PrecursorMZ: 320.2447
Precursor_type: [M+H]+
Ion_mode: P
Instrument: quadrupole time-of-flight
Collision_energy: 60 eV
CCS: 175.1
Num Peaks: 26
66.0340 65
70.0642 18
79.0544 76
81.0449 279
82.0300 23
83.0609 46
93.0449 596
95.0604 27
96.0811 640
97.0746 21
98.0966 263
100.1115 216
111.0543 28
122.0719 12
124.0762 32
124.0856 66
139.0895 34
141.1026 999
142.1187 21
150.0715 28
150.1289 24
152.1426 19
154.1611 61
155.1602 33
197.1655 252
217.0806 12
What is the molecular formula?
C17H29N5O
Annotation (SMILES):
CC(C)CN1CCCC(CNC(=O)N(C)Cc2cnccn2)C1
